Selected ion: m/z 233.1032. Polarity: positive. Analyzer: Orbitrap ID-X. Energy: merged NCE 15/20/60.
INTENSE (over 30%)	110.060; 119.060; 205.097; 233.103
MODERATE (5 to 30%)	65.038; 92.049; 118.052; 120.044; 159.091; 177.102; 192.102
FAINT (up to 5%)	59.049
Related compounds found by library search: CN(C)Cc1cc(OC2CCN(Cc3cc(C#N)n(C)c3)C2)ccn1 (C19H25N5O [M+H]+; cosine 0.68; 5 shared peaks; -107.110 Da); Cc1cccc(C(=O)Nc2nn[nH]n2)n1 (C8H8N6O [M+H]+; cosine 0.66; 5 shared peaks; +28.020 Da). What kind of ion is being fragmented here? [M+H]+. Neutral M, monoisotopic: 232.0960. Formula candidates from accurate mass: C11H12N4O2 (-0.4 ppm), C11H20OS2 (+1.6 ppm), C8H16ClF3N2 (+2.2 ppm), C6H13ClN8 (+3.2 ppm), C6H15F3N4S (-4.4 ppm). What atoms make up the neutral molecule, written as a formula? C11H12N4O2. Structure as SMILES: CC(C)(C(=O)O)n1cc(-c2ccccn2)nn1.
